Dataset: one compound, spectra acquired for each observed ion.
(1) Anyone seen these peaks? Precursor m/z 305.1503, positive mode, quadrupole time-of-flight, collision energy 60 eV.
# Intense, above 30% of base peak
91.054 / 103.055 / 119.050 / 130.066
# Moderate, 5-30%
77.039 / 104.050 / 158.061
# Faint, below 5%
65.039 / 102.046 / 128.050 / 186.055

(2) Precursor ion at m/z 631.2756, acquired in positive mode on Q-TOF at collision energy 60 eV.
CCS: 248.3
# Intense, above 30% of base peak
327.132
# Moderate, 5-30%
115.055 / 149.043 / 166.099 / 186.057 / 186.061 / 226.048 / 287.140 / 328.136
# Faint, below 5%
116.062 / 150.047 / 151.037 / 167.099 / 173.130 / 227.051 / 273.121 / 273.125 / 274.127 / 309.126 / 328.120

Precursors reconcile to 304.1430 from 305.1503 as [M+H]+; 304.1432 from 631.2756 as [2M+Na]+.
formula	C16H20N2O4
fragments	from the [2M+Na]+ precursor, 327.132 C16H20N2NaO4+; 186.057 C11H8NO2+
smiles	COCC(O)CN(C)C(=O)c1ncoc1-c1ccc(C)cc1
name	N-(2-hydroxy-3-methoxypropyl)-N-methyl-5-(4-methylphenyl)-1,3-oxazole-4-carboxamide
